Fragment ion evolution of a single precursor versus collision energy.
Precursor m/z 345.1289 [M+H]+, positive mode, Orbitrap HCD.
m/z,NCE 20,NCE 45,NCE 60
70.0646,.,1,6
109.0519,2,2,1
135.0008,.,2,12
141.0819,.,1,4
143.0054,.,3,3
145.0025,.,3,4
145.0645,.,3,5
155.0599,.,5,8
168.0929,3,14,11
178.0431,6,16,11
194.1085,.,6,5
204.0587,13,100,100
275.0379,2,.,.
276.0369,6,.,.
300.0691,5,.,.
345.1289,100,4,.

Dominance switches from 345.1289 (C16H18FN6S+) to 204.0587 (C10H10N3S+) across the collision energy range.
Write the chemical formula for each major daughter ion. 204.0587 C10H10N3S+; 178.0431 C8H8N3S+; 168.0929 C8H11FN3+; 135.0008 C6H3N2S+
What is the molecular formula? C16H17FN6S
Best-matching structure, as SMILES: Cc1nc(C)c(F)c(N2CCN(c3ncnc4sccc34)CC2)n1
